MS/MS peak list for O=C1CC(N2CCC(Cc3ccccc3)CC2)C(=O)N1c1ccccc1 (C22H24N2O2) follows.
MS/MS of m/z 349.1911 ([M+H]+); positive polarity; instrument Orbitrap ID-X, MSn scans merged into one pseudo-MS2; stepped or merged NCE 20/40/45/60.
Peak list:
91.054 / 22 "C7H7+" | 137.083 / 6 "C8H11NO+" | 186.128 / 11 "C13H16N+" | 202.159 / 18 "C14H20N+" | 214.123 / 38 "C14H16NO+" | 228.138 / 14 "C15H18NO+" | 307.181 / 8 "C20H23N2O+" | 349.191 / 100 "C22H25N2O2+"
